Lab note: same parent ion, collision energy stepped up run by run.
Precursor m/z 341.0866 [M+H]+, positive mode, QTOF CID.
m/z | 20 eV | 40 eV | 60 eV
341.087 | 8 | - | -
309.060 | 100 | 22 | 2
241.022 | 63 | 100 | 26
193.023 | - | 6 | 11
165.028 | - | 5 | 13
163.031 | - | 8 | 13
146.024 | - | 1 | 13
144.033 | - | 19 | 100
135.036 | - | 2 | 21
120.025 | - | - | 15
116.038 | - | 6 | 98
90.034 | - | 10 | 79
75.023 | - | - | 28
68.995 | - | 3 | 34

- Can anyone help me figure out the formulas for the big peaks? 309.060 C13H8F3N4O2+; 75.023 C6H3+; 68.995 CF3+
- Which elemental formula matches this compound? C14H11F3N4O3
- Give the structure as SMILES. COC(C)c1noc(-c2ccc(-c3noc(C(F)(F)F)n3)cc2)n1
- Proposed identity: 3-(1-methoxyethyl)-5-{4-[5-(trifluoromethyl)-1,2,4-oxadiazol-3-yl]phenyl}-1,2,4-oxadiazole
